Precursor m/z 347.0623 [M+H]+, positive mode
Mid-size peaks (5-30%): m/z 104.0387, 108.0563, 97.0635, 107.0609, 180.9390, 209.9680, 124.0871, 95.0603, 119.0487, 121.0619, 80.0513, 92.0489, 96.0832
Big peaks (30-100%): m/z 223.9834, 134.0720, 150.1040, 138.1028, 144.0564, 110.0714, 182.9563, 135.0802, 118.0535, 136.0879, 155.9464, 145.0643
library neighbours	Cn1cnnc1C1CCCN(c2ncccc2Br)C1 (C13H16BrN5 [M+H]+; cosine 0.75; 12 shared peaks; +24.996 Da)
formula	C14H15BrN6
fragments	223.9834 C8H7BrN3+, 150.1040 C8H12N3+, 134.0720 C7H8N3+
smiles	Cn1cnnc1C1CCCN(c2ncc(Br)cc2C#N)C1
instrument	Bruker timsTOF Pro 2
collision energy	60 eV
ccs	240.1
